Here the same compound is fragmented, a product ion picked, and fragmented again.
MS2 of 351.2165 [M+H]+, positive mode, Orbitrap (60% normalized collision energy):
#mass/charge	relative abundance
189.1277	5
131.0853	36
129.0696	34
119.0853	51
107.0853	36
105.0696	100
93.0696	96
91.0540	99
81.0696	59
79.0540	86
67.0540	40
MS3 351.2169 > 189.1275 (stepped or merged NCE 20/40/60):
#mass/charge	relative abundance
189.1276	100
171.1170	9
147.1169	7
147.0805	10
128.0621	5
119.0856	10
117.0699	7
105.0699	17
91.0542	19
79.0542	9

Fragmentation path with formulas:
C20H31O5+ -(C7H14O4)-> C13H17O+
FORMULA	C20H30O5
CLASS	Fatty acids and conjugates
NAME	4-acetyloxy-8-(3-oxo-2-pent-2-enylcyclopenten-1-yl)octanoic acid
SMILES	O(C(C)=O)C(CCCCC1=C(CC=CCC)C(=O)CC1)CCC(=O)O
